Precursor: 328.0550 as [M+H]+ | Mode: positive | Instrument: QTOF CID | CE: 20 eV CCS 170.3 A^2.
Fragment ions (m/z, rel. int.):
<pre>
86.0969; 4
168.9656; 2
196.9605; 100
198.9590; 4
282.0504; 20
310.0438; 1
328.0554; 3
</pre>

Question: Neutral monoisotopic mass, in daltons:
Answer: 327.0470
Question: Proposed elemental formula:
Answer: C14H18BrNO3
Question: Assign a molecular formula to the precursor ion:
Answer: C14H19BrNO3+
Question: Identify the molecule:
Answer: (2S)-2-[(3-bromo-5-methylphenyl)formamido]-4-methylpentanoic acid
Question: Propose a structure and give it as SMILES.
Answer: CC(C)CC(NC(=O)c1cc(C)cc(Br)c1)C(=O)O
